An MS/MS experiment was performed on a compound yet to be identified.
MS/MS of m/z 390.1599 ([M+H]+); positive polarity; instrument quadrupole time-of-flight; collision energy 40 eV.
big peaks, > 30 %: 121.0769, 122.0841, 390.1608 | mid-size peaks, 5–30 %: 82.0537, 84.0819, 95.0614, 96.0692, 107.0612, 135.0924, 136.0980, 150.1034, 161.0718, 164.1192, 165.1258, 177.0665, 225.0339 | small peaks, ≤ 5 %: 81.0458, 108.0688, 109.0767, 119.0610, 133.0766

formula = C18H23N5O3S
smiles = CN(CC1CCc2nccn2C1)S(=O)(=O)c1ccc2c(c1)n(C)c(=O)n2C
